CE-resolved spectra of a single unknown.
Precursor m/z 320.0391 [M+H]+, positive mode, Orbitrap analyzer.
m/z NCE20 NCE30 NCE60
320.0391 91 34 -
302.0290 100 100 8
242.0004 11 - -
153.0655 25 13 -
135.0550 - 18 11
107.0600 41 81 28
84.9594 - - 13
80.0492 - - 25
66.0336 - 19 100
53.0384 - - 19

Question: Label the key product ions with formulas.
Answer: 302.0290 C14H13BrN3+, 135.0550 C7H7N2O+, 107.0600 C6H7N2+
Question: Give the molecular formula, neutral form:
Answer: C14H14BrN3O
Question: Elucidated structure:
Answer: Cc1cc(NC(=O)c2ncnc(C)c2C)ccc1Br
